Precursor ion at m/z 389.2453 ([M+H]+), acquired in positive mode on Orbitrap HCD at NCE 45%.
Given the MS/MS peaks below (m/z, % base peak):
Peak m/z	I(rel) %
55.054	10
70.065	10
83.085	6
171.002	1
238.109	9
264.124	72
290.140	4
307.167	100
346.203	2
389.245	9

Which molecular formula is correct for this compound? C23H28N6. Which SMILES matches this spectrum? c1cc2c(N3CCNCC3)nc(-c3ccnc(NC4CCCCC4)c3)cc2cn1.
